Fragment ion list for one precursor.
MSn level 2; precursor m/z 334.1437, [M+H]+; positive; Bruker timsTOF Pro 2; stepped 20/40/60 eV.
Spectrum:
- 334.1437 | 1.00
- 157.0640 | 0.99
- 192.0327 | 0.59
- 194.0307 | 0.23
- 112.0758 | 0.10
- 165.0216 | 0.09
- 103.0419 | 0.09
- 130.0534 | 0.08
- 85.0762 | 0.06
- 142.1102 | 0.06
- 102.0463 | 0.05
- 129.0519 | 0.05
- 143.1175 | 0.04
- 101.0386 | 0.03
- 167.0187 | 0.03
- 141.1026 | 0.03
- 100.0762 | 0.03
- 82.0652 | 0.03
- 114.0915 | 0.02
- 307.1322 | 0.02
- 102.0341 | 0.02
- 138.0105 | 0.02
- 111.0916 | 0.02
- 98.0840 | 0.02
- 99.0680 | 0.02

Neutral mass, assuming [M+H]+: 334.1437 - 1.0073 = 333.1364 Da.
Formula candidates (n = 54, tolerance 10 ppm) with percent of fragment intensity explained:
C11H17F2N7O3 +1.0 ppm, 92%
C16H20ClN5O +2.4 ppm, 89%
C15H20N5O2P +2.9 ppm, 89%
C14H16FN7O2 +4.4 ppm, 92%
Explained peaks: C16H20ClN5O ties C11H17F2N7O3. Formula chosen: C16H20ClN5O (+2.4 ppm, RDBE 9).
Peak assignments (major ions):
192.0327 C9H7ClN3+, loss of C7H14N2O
143.1175 C7H15N2O+, loss of C9H6ClN3
112.0758 C6H10NO+, loss of C10H11ClN4
103.0419 C7H5N+, loss of C9H16ClN4O
85.0762 C4H9N2+, loss of C12H12ClN3O
Bond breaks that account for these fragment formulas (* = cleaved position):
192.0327 *Cc1ccc(Cl)cc1-n1cncn1
143.1175 *N1CC2OCCN(C)C2C1
Spectrum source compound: c1(Cl)ccc(CN2CC3OCCN(C)C3C2)c(-n2cncn2)c1, C16H20ClN5O.
Alternative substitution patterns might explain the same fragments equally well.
